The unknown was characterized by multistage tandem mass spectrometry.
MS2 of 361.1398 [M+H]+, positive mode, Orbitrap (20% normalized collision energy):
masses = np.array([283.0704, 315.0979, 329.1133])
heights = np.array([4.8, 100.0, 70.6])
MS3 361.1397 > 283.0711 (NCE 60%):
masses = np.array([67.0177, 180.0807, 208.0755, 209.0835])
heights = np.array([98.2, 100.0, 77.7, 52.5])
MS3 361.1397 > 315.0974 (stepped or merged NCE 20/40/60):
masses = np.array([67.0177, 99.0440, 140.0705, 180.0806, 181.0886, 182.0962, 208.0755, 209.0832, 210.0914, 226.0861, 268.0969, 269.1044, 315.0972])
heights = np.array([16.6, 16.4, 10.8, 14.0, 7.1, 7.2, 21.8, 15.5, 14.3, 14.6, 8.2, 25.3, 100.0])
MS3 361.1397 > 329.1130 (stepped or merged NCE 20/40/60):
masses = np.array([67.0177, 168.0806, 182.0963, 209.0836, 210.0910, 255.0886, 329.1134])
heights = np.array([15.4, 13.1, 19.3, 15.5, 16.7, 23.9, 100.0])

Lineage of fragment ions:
C18H21N2O6+ -(C3H10O2)-> C15H11N2O4+
C18H21N2O6+ -(C2H6O)-> C16H15N2O5+
C18H21N2O6+ -(CH4O)-> C17H17N2O5+
Formula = C18H20N2O6
Class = Organoheterocyclic compounds > Pyridines and derivatives > Hydropyridines
Smiles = CCOC(=O)C1=C(C)NC(C)=C(C(=O)OC)C1c1cccc([N+](=O)[O-])c1
Name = nitrendipine
